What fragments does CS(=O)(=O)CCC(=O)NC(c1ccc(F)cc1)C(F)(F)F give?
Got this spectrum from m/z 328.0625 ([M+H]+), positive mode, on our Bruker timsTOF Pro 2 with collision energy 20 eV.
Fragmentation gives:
# large, over 30%
73.0291 / 135.0113 / 177.0325
# medium, 5 to 30%
117.0008 / 194.0590 / 248.0698 / 328.0624
CCS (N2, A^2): 169.6
